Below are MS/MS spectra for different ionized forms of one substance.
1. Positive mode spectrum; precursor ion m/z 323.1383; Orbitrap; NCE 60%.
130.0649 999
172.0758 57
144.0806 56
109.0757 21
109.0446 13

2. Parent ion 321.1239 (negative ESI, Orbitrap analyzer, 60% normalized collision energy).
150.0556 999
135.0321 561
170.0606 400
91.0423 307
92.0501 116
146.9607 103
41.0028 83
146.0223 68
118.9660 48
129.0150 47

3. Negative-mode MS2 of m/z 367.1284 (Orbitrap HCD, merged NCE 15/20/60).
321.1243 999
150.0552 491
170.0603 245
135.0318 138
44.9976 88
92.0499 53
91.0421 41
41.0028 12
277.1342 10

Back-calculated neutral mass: 322.1310 from 323.1383 as [M+H]+; 322.1312 from 321.1239 as [M-H]-; 322.1302 from 367.1284 as [M+HCOO]-.
{"formula": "C19H18N2O3", "fragments": "from the [M-H]- precursor, 170.0606 C11H8NO-, 150.0556 C8H8NO2-, 135.0321 C7H5NO2-, 92.0501 C6H6N-, 91.0423 C6H5N-", "smiles": "COC(=O)c1cccc(NC(=O)CCc2cccc3[nH]ccc23)c1", "name": "METHYL 3-[3-(1H-INDOL-4-YL)PROPANAMIDO]BENZOATE"}
